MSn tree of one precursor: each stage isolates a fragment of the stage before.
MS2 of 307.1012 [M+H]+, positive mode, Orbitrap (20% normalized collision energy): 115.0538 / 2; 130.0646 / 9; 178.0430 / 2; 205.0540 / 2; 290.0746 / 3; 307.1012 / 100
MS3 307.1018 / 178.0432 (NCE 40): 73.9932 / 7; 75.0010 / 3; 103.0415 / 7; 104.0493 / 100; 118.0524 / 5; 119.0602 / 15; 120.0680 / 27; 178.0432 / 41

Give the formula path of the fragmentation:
C17H15N4S+, minus C9H7N gives C8H8N3S+
formula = C17H14N4S
name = 3,8-diphenyl-5,6-dihydro[1,2,4]triazolo[3,4-b][1,3,4]thiadiazepine
smiles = C1=C(c2ccccc2)Sc2nnc(-c3ccccc3)n2NC1
